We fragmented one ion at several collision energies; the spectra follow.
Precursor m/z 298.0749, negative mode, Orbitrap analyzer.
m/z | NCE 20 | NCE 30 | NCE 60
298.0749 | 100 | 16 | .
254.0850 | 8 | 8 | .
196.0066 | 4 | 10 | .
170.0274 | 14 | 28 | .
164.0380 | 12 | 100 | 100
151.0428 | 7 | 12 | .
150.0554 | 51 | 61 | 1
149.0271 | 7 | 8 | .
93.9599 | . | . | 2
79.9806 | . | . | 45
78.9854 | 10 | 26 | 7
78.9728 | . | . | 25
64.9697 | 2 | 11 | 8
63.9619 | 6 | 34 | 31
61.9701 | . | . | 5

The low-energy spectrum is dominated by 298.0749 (C13H16NO5S-), the high-energy spectrum by 164.0380 (C5H10NO3S-).
Q: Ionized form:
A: [M-H]-
Q: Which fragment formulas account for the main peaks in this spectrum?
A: 170.0274 C7H8NO2S-; 164.0380 C5H10NO3S-; 151.0428 C5H11O3S-; 150.0554 C8H8NO2-; 79.9806 H2NO2S-; 78.9854 CH3O2S-; 78.9728 HNO2S-; 64.9697 HO2S-
Q: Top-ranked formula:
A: C13H17NO5S
Q: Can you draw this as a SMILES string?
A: O=C(O)c1cccc(CNS(=O)(=O)CC2CCCO2)c1
